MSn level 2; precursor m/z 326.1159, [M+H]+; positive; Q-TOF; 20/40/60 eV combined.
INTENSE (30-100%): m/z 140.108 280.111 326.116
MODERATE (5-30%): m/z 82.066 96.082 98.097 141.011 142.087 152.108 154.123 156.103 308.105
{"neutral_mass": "325.1081", "formula": "C16H20ClNO4", "fragments": "280.111 C15H19ClNO2+, 142.087 C7H12NO2+, 140.108 C8H14NO+", "neutral_losses": "CH2O2 (formic acid (or H2O + CO)) to 280.111", "smiles": "O=C(O)CC1CCCN(C(=O)COc2ccccc2Cl)CC1"}
